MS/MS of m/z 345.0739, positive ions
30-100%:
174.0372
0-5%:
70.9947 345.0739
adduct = [M+H]+
formula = C17H16N2O2S2
fragments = 174.0372 C10H8NS+
rdbe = 11
groups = sulfonamide; benzene ring; thiazole
smiles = c1(-c2nc(CNS(=O)(=O)c3ccc(C)cc3)cs2)ccccc1
instrument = Orbitrap ID-X
collision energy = NCE 30
